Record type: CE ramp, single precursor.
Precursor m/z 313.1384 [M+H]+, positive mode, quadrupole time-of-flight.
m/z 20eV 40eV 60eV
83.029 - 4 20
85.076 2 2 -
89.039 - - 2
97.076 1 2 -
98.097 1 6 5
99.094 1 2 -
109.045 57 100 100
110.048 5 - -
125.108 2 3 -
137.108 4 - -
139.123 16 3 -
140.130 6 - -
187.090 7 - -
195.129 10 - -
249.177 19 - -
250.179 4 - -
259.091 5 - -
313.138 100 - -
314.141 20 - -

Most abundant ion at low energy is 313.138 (C15H22FN2O2S+); at high energy it is 109.045 (C7H6F+).
Fragment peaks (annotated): 139.123 C8H15N2+, 109.045 C7H6F+. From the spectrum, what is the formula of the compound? C15H21FN2O2S. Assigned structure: S(=O)(=O)(Cc1ccccc1F)N1CCN(CC2CC2)CC1.
